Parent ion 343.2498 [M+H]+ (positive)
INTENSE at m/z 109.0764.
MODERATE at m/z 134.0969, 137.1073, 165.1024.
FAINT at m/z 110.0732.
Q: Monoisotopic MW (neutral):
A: 342.2420
Q: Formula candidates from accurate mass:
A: C20H30N4O (+1.6 ppm), C10H28F2N10O (+2.8 ppm), C20H38S2 (+3.0 ppm), C14H32F2N4O3 (-5.0 ppm), C13H27FN10 (+6.1 ppm); 14 CHNOPSFCl formulas within 10 ppm
Q: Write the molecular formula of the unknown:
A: C20H30N4O
Q: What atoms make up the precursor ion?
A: C20H31N4O+
Q: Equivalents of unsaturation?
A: 8
Q: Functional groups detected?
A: amide, tertiary amine, benzene ring, pyrazole
Q: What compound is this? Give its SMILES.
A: Cc1ccc(C(CNC(=O)C(C)Cc2c(C)n[nH]c2C)N(C)C)cc1
Q: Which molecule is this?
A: 3-(3,5-dimethyl-1H-pyrazol-4-yl)-N-[2-(dimethylamino)-2-(4-methylphenyl)ethyl]-2-methylpropanamide
Q: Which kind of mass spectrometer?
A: Bruker timsTOF Pro 2
Q: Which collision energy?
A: 40 eV
Q: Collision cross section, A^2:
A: 184.8
